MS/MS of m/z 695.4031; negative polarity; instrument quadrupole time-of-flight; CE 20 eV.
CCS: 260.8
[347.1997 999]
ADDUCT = [2M-H]-
FORMULA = C19H28N2O4
